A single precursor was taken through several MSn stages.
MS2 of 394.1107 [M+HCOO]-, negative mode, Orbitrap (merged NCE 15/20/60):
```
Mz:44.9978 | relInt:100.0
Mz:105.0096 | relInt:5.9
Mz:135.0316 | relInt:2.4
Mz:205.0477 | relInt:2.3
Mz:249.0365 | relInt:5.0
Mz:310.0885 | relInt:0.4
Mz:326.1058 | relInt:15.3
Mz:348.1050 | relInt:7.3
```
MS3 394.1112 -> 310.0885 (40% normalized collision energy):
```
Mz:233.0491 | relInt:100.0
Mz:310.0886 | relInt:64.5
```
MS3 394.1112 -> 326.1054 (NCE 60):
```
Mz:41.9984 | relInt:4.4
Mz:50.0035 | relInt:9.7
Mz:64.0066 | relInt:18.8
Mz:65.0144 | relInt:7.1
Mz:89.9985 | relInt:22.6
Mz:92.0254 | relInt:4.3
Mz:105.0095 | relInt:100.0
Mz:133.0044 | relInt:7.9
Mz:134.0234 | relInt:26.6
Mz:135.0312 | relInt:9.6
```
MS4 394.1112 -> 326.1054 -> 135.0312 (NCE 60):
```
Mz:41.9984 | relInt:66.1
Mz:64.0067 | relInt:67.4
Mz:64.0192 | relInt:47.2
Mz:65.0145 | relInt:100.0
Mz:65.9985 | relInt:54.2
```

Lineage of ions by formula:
C19H18F2NO6- -(CH5FO3)-> C18H13FNO3-
FORMULA: C18H17F2NO4
SMILES: O=C(c1cc(F)c(Oc2ccccc2)c(F)c1)N1CC(O)CC1CO
